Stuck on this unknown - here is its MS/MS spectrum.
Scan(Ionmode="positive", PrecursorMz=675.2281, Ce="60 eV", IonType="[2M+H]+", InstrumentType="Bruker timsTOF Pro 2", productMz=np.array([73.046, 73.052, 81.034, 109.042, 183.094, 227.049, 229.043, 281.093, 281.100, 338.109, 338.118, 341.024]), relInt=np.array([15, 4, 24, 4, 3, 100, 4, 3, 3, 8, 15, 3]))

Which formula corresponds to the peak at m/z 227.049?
C9H11N2O3S+
State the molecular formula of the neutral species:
C15H19N3O4S
Structure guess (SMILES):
Cc1c(C(=O)N(C)Cc2ccoc2)cnn1C1CCS(=O)(=O)C1
